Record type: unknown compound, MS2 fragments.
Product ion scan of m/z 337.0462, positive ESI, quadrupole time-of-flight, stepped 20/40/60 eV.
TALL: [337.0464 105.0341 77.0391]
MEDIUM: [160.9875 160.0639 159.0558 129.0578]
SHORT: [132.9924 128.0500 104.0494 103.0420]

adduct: [M+H]+
formula: C15H10F2N2O3S
smiles: O=S(=O)(Cc1noc(-c2ccccc2)n1)c1ccc(F)c(F)c1
name: 3-[(3,4-difluorobenzenesulfonyl)methyl]-5-phenyl-1,2,4-oxadiazole
